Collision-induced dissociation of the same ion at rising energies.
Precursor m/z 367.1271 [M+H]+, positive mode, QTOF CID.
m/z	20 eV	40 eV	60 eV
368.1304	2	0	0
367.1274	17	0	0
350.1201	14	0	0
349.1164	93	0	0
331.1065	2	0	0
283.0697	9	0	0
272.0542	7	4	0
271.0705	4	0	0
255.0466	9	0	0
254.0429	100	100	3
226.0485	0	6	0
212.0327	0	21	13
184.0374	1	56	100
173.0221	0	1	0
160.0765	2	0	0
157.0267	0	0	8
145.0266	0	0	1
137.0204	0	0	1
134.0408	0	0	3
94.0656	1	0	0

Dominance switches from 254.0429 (C12H7F3NO2+) to 184.0374 (C9H5F3N+) across the collision energy range.
{"formula": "C18H17F3N2O3", "smiles": "Cc1oc(-c2cccc(C(F)(F)F)c2)nc1C(=O)N1CC(O)C2(CC2)C1"}
